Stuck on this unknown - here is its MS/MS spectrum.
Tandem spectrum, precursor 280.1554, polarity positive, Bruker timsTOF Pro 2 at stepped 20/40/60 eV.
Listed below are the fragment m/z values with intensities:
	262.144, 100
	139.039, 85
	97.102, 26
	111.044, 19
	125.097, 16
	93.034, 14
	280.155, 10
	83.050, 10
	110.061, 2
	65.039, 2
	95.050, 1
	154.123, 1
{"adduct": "[M+H]+", "formula": "C15H21NO4", "smiles": "Cc1cc(CNC(=O)C2CCCC2(C)C)oc1C(=O)O", "name": "5-{[(2,2-dimethylcyclopentyl)formamido]methyl}-3-methylfuran-2-carboxylic acid"}
